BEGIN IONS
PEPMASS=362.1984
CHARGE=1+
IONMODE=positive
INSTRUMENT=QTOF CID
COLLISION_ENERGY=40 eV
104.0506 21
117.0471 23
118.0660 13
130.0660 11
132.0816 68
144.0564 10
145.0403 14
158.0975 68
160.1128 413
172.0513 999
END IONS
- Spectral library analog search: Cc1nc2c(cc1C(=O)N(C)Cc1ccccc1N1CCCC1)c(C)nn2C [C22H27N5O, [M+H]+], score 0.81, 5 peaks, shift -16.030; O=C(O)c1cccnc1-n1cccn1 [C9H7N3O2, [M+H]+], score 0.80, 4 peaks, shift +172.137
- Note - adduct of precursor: [M+H]+
- What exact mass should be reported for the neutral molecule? 361.1903
- Based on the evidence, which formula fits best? C21H23N5O
- Please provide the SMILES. CN(C(=O)c1cccnc1-n1cccn1)C1CCCN(c2ccccc2)C1
